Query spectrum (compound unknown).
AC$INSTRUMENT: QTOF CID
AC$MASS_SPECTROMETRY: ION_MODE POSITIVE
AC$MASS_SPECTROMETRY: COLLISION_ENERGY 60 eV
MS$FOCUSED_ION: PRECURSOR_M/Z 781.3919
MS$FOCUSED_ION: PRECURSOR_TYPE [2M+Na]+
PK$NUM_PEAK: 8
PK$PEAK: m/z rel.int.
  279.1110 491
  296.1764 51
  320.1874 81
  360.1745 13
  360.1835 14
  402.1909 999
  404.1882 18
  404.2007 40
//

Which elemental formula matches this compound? C21H25N5O2. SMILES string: N(C)(CCc1noc(C)n1)C(=O)c1nn(-c2ccc(C)cc2C)c2c1CCC2.
